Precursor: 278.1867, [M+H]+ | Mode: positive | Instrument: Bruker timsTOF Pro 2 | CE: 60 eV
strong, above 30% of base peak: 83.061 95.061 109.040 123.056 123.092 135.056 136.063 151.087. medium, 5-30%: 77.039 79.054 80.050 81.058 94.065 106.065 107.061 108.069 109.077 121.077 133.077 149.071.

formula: C15H23N3O2
smiles: CC(C)c1[nH]nc(C)c1C(=O)N1CC2(CCOCC2)C1
